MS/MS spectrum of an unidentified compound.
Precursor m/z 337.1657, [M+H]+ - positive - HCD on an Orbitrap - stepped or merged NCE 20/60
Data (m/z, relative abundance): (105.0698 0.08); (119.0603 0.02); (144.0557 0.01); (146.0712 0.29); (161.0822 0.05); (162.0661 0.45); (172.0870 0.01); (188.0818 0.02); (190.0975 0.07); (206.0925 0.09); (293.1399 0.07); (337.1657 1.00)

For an [M+H]+ ion, the uncharged species has mass 337.1657 - 1.0073 = 336.1584 Da.
Formula: C19H20N4O2, -0.6 ppm, RDBE 12 (one of 22 candidates at 5 ppm).
Fragments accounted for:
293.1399 C17H17N4O+, loss of C2H4O
162.0661 C8H8N3O+, loss of C11H13NO
161.0822 C8H9N4+, loss of C11H12O2
105.0698 C8H9+, loss of C11H12N4O2
Fragment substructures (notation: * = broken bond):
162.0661 *Cc1nc(-c2ccnc(*)c2)no1
105.0698 *Cc1ccc(C)cc1
Final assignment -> 4-(4-{5-[(4-METHYLPHENYL)METHYL]-1,2,4-OXADIAZOL-3-YL}PYRIDIN-2-YL)MORPHOLINE, C19H20N4O2, Cc1ccc(Cc2nc(-c3ccnc(N4CCOCC4)c3)no2)cc1
